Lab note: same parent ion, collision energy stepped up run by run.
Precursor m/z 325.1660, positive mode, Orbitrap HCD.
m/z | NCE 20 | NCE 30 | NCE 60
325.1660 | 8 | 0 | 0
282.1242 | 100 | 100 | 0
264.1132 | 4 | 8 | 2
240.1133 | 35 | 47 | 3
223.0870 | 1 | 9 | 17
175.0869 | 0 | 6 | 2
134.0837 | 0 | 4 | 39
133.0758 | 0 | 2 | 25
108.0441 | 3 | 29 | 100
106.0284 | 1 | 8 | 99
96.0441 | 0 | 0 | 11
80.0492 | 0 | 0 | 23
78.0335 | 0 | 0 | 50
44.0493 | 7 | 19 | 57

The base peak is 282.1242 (C16H16N3O2+) when the collision energy is low and 108.0441 (C6H6NO+) when it is high.
Q: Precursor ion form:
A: [M+H]+
Q: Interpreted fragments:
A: 282.1242 C16H16N3O2+; 240.1133 C14H14N3O+; 223.0870 C14H11N2O+; 134.0837 C8H10N2+; 133.0758 C8H9N2+; 108.0441 C6H6NO+; 106.0284 C6H4NO+; 80.0492 C5H6N+
Q: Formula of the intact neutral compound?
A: C18H20N4O2
Q: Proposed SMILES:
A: CC(N)CC(=O)Nc1ccc2c(c1)CCN2C(=O)c1cccnc1
